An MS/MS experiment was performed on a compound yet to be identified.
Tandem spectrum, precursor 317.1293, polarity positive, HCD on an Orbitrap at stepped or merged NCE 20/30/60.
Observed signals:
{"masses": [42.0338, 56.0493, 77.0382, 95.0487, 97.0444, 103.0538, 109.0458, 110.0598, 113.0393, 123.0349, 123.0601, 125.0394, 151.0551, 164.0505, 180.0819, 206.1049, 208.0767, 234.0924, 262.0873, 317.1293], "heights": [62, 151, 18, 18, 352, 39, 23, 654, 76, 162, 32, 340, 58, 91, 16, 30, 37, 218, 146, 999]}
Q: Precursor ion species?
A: [M+H]+
Q: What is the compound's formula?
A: C17H17FN2O3
Q: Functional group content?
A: amide, benzene ring, pyridine, aryl fluoride
Q: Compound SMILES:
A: O(c1ccnc(C)c1)C1CN(C(=O)COc2ccc(F)cc2)C1
